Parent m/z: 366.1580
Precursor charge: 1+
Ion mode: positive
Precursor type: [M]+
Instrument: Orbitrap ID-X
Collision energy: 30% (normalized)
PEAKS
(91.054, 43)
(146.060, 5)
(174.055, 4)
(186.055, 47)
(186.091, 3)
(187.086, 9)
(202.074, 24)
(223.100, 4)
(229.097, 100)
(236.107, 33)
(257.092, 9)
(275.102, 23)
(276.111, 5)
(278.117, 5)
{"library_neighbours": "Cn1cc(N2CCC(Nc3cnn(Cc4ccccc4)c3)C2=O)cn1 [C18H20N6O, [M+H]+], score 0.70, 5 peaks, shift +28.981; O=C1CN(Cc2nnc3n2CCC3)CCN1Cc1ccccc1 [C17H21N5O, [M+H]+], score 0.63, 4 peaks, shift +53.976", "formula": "C21H22N2O4", "fragments": "275.102 C14H15N2O4+; 257.092 C14H13N2O3+; 236.107 C16H14NO+; 229.097 C13H13N2O2+; 202.074 C11H10N2O2+; 187.086 C11H11N2O+; 186.055 C11H8NO2+; 91.054 C7H7+", "groups": "carboxylic acid; amide; benzene ring; indole", "smiles": "CC(NC(=O)CCn1ccc2ccc(OCc3ccccc3)cc21)C(=O)O"}
